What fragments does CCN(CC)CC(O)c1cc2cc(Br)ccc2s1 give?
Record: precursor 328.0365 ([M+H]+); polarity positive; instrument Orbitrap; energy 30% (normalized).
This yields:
mz:72.081 int:6 C4H10N+
mz:86.096 int:20 C5H12N+
mz:160.034 int:16 C10H8S+
mz:238.952 int:17 C10H8BrS+
mz:280.987 int:12 C12H12BrNS+
mz:281.995 int:3 C12H13BrNS+
mz:310.026 int:100 C14H17BrNS+
